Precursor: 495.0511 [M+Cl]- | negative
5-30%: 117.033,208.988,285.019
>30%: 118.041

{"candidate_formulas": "C21H15F3N4O3S (0.0 ppm), C25H17ClN2O5 (-2.0 ppm), C15H16F3N8O2PS (+2.2 ppm), C21H18F2N4O2S2 (-4.8 ppm); 208 CHNOPSFCl formulas within 5 ppm", "formula": "C21H15F3N4O3S", "fragments": "118.041 C6H4N3-, 117.033 C6H3N3-", "class": "Benzenoids > Benzene and substituted derivatives > Trifluoromethylbenzenes", "groups": "amide, sulfone, benzene ring, pyridine, pyrazole, trifluoromethyl", "smiles": "O=C(NCc1ccc(S(=O)(=O)c2cccc(C(F)(F)F)c2)cc1)c1cnc2[nH]ncc2c1", "instrument": "Orbitrap ID-X", "collision_energy": "NCE 60%"}
